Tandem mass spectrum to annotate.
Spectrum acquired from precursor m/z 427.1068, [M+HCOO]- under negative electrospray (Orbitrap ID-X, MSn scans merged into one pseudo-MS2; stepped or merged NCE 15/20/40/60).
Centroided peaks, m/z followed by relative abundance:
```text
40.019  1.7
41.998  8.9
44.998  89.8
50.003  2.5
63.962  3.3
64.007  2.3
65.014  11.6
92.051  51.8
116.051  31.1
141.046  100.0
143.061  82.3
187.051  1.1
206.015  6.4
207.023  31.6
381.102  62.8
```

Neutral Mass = 382.1100
Precursor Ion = C20H19N4O5S-
Fragments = 381.102 C19H17N4O3S-, 207.023 C9H7N2O2S-, 143.061 C9H7N2-, 141.046 C9H5N2-, 116.051 C8H6N-, 92.051 C6H6N-, 65.014 C3HN2-, 41.998 CNO-
Neutral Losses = CH2O2 (formic acid from the adduct) to 381.102
Diagnostic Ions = 41.998 = cyanate
Formula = C19H18N4O3S
Rdbe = 13
Groups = amide, aniline nitrogen, sulfonamide, benzene ring, pyrazole
Smiles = NC(=O)C1CCN(S(=O)(=O)c2cnn(-c3ccccc3)c2)c2ccccc21
